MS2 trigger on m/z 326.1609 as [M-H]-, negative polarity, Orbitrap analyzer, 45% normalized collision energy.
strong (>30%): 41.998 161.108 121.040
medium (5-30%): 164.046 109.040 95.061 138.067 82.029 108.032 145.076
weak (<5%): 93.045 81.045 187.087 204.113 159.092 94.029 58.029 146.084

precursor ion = C17H20N5O2-
formula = C17H21N5O2
rdbe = 10
groups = amide, pyrazole, pyrimidine
smiles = Cn1nccc1C12CCC(C1)C2C(=O)NCCc1cnc(=O)[nH]c1
